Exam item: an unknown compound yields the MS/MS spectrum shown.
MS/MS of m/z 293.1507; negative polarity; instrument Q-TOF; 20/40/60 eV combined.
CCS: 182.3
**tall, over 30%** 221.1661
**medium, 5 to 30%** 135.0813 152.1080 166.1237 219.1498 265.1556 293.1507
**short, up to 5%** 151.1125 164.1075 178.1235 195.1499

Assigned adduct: [M-H]-. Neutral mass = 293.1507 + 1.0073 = 294.1580 Da.
With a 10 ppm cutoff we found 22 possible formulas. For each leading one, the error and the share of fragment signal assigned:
C15H22N2O4 +0.1 ppm, 99%
C13H24F2N2OS +0.8 ppm, 96%
C8H19FN8O3 +5.3 ppm, 37%
C13H19FN6O -8.4 ppm, 37%
Going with C15H22N2O4 here - most fragments fit it, +0.1 ppm off, RDBE 6.
Consistent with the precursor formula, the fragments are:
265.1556 C14H21N2O3-, loss of carbon monoxide (CO)
221.1661 C13H21N2O-, loss of C2O3
219.1498 C13H19N2O-, loss of C2H2O3
195.1499 C11H19N2O-, loss of C4H2O3
166.1237 C10H16NO-, loss of C5H5NO3
152.1080 C9H14NO-, loss of C6H7NO3
135.0813 C9H11O-, loss of C6H10N2O3
We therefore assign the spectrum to O=C(O)C(=O)N1CCN(C(=O)CC2CC3CCC2C3)CC1, a compound of formula C15H22N2O4.
